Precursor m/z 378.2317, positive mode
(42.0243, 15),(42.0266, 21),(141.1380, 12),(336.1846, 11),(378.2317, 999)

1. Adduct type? [M+H]+
2. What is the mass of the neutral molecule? 377.2249
3. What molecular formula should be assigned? C19H31N5OS
4. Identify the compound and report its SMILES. C1CN(c2nnc(C)s2)CCC1OCC#CCN1CCN(C(C)C)CC1
5. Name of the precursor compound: 1-(4-{[1-(5-methyl-1,3,4-thiadiazol-2-yl)piperidin-4-yl]oxy}but-2-yn-1-yl)-4-(propan-2-yl)piperazine
6. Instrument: Orbitrap ID-X
7. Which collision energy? NCE 20%
